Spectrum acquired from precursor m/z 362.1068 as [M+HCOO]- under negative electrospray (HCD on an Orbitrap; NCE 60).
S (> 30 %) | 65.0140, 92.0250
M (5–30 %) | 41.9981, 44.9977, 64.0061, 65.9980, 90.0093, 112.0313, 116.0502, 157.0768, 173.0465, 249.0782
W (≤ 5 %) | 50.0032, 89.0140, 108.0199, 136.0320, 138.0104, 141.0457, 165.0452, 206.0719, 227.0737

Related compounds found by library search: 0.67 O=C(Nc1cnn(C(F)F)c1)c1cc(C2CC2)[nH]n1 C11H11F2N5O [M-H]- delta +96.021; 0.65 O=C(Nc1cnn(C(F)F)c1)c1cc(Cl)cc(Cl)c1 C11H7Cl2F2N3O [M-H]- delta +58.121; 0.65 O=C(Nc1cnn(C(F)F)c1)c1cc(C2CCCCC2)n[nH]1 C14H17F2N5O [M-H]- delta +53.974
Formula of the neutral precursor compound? C15H13F2N5O
Which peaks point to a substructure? 41.9981 = cyanate
Which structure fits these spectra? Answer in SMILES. c1(C)nn(-c2ccccc2)cc1C(=O)Nc1cnn(C(F)F)c1
